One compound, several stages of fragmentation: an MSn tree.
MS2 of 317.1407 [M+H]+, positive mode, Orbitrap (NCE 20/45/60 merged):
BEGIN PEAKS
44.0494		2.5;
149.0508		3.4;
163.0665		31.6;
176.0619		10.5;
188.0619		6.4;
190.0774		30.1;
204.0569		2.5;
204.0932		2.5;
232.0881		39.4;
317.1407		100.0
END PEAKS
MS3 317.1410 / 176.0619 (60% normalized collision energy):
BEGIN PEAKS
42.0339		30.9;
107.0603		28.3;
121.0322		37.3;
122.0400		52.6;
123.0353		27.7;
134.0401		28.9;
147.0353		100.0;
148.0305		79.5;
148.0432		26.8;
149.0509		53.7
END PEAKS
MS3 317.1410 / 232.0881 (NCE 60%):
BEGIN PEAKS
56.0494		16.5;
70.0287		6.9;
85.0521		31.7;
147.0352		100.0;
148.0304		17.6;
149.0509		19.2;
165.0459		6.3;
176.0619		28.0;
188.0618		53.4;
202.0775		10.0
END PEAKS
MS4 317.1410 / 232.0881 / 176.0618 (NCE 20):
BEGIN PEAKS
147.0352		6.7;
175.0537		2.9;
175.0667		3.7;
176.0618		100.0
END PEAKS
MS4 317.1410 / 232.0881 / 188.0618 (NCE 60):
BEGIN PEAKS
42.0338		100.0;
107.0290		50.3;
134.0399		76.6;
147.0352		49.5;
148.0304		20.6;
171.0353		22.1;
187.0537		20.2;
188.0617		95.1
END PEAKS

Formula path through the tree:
C16H18FN4O2+, minus C7H11NO2 gives C9H7FN3+
C16H18FN4O2+, minus C4H7NO gives C12H11FN3O+, minus C3H4O gives C9H7FN3+
C16H18FN4O2+, minus C4H7NO gives C12H11FN3O+, minus C2H4O gives C10H7FN3+
From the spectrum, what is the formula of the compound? C16H17FN4O2. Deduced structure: c12ccc(F)cc1c(N1CCOC(C(=O)NC3CC3)C1)ncn2.
